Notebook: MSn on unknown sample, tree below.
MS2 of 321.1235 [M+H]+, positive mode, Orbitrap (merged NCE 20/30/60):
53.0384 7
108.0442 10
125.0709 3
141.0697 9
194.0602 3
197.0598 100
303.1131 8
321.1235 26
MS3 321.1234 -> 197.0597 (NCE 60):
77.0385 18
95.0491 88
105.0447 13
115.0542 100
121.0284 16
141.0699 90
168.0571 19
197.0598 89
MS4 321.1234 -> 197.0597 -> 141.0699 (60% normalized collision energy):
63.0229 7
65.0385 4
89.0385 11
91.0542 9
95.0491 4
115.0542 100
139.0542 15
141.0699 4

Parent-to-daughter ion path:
C19H17N2O3+ -(C6H8N2O)-> C13H9O2+ -(C2O2)-> C11H9+
{"formula": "C19H16N2O3", "class": "Benzenoids > Benzene and substituted derivatives > Diphenylethers", "smiles": "Cc1ccc(C=NNC(=O)c2ccccc2Oc2ccccc2)o1"}
